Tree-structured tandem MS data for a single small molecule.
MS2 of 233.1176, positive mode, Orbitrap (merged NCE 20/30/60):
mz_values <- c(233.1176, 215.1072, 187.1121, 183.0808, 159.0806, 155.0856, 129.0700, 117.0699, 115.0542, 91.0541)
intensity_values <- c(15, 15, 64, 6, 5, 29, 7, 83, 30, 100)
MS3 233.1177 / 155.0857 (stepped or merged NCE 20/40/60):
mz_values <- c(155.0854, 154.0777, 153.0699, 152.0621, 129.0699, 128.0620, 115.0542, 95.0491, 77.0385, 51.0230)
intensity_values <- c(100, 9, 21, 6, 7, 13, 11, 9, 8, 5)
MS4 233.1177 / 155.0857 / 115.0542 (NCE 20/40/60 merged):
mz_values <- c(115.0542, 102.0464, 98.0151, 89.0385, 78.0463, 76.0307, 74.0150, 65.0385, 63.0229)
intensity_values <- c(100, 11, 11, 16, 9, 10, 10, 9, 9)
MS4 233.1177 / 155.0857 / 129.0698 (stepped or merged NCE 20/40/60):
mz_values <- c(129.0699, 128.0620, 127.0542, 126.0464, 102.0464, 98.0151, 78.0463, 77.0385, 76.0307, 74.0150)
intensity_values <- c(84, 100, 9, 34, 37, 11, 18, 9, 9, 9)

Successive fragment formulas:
C14H17O3+, minus C2H6O3 gives C12H11+, minus C3H4 gives C9H7+
C14H17O3+, minus C2H6O3 gives C12H11+, minus C2H2 gives C10H9+
Ionized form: [M+H]+. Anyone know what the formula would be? C14H16O3. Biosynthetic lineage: Shikimates and Phenylpropanoids / Styrylpyrones. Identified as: Dihydrokavain. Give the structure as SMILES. c1(CCC2CC(OC)=CC(=O)O2)ccccc1. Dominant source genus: Piper.
